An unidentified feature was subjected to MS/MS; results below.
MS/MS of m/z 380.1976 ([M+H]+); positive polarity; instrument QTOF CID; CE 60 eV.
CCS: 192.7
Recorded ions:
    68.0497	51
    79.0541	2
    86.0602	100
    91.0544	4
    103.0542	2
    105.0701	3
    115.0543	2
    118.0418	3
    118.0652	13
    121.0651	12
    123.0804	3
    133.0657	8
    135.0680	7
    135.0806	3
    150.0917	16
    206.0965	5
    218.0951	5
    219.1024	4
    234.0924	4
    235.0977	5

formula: C22H25N3O3
smiles: COc1ccc(C(CNC(=O)C2CC(O)CN2)c2c[nH]c3ccccc23)cc1
